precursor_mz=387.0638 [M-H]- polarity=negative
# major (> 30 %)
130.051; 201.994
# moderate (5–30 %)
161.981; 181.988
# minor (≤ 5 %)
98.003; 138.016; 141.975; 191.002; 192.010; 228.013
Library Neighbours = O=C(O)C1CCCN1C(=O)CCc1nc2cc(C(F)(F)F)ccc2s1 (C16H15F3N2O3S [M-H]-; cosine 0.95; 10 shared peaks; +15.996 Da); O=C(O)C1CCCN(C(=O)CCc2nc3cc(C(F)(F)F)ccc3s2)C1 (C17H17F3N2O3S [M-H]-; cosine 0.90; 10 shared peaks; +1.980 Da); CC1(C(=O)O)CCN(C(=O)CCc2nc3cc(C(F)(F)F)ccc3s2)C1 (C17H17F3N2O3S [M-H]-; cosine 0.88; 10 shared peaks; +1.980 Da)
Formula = C16H15F3N2O4S
Fragments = 228.013 C12H6NO2S-; 201.994 C8H3F3NS-; 181.988 C8H2F2NS-; 161.981 C8HFNS-; 130.051 C5H8NO3-
Smiles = FC(F)(F)c1ccc2sc(CCC(=O)N3CCOC(C(=O)O)C3)nc2c1
Instrument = Bruker timsTOF Pro 2
Collision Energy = 60 eV
Ccs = 186.5
